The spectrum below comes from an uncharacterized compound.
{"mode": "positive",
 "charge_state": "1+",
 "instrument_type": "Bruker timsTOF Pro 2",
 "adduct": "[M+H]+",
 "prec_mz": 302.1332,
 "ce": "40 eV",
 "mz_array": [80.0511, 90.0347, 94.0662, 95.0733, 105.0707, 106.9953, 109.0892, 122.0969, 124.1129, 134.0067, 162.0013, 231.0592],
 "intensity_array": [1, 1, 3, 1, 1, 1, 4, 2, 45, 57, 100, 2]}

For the [M+H]+ case the neutral comes to 302.1332 - 1.0073 = 301.1259 Da.
Mass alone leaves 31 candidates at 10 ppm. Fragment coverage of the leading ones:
C10H18F3N3O4 +3.3 ppm, 95%
C16H19N3OS +3.5 ppm, 99%
C13H17F2N3O3 +7.1 ppm, 74%
C9H16FN9S +8.6 ppm, 54%
The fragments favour C16H19N3OS (+3.5 ppm; RDBE 9).
Going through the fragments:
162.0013 C8H4NOS+, loss of C8H16N2
134.0067 C7H4NS+, loss of C9H16N2O
124.1129 C8H14N+, loss of C8H6N2OS
109.0892 C7H11N+, loss of C9H9N2OS
Fragment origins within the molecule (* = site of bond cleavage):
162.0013 *C(=O)c1cnc2ccsc2c1
134.0067 *c1cnc2ccsc2c1
124.1129 *C1CN(C2CC2)CC1C
109.0892 *C1CN(C2CC2)CC1*
Verdict: C1(C)CN(C2CC2)CC1NC(=O)c1cnc2ccsc2c1 (formula C16H19N3OS).
